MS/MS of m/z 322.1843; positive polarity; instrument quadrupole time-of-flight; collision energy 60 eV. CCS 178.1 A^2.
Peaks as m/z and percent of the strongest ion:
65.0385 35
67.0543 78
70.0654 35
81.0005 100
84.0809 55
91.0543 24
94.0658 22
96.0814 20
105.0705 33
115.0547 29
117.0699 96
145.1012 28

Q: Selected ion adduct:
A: [M+H]+
Q: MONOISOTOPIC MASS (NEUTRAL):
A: 321.1763
Q: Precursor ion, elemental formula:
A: C18H28NO2S+
Q: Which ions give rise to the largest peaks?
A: 117.0699 C9H9+, 115.0547 C9H7+, 105.0705 C8H9+, 84.0809 C5H10N+, 81.0005 CH5O2S+, 70.0654 C4H8N+, 67.0543 C5H7+, 65.0385 C5H5+
Q: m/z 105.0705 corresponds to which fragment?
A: C8H9+
Q: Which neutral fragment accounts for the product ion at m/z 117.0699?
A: C9H19NO2S
Q: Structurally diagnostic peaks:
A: 91.0543 = benzyl/tropylium, 84.0809 = tetrahydropyridinium (piperidine type)
Q: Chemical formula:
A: C18H27NO2S
Q: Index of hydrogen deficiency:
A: 6
Q: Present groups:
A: tertiary amine; benzene ring; piperidine
Q: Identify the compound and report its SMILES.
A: Cc1ccccc1C1CCN(CC2(CS(C)(=O)=O)CC2)CC1
Q: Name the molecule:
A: 1-{[1-(methanesulfonylmethyl)cyclopropyl]methyl}-4-(2-methylphenyl)piperidine
